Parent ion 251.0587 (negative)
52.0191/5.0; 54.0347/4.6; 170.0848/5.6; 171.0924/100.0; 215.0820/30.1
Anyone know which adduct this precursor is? [M+Cl]-. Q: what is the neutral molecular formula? C12H12N2O2. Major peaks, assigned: 215.0820 C12H11N2O2-; 171.0924 C11H11N2-; 170.0848 C11H10N2-. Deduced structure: Cc1cccc(-c2nc(C(=O)O)c(C)[nH]2)c1. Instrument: Orbitrap ID-X, MSn scans merged into one pseudo-MS2. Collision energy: stepped or merged NCE 15/20/40/60.
